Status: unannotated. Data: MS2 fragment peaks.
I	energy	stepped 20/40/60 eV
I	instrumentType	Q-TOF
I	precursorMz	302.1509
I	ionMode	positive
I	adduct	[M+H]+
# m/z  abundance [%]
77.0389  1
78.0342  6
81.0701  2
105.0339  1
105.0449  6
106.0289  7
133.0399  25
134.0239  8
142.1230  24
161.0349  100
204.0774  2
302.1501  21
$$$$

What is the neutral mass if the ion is [M+H]+? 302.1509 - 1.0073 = 301.1436 Da.
Within 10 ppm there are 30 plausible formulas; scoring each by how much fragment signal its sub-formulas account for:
C9H19N9OS +1.0 ppm, 41%
C16H19N3O3 +3.3 ppm, 100%
C10H20N7O2P +6.7 ppm, 44%
C9H16FN9O2 +8.4 ppm, 45%
C11H17F2N7O -8.8 ppm, 39%
Since C16H19N3O3 explains more fragment intensity than any rival, it was chosen (+3.3 ppm, RDBE 9).
Sub-formulas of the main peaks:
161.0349 C8H5N2O2+, loss of C8H15NO
142.1230 C8H16NO+, loss of C8H4N2O2
133.0399 C7H5N2O+, loss of C9H15NO2
106.0289 C6H4NO+, loss of C10H16N2O2
105.0449 C6H5N2+, loss of C10H15NO3
78.0342 C5H4N+, loss of C11H16N2O3
Candidate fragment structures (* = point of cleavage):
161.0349 *C(=O)c1cc(-c2ccoc2)n[nH]1
142.1230 *N1CCOCC1C1CCC1
133.0399 *c1cc(-c2ccoc2)n[nH]1
Final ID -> O=C(c1cc(-c2ccoc2)n[nH]1)N1CCOCC1C1CCC1 | C16H19N3O3
